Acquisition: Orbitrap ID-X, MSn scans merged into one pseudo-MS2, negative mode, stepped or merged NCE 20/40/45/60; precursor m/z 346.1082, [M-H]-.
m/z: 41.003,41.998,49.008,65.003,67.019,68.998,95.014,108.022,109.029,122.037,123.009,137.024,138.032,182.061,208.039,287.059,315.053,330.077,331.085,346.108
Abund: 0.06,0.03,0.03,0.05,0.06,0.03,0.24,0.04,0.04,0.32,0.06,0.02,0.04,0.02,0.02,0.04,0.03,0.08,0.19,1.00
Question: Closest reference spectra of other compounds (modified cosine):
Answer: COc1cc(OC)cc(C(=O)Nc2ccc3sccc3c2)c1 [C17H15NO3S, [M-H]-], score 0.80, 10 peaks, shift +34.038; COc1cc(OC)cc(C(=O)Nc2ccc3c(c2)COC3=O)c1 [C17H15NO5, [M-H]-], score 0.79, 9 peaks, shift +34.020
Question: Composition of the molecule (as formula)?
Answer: C21H17NO4
Question: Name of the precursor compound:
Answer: N-dibenzofuran-3-yl-3,5-dimethoxybenzamide
Question: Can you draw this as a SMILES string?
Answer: COc1cc(OC)cc(C(=O)Nc2ccc3c(c2)oc2ccccc23)c1
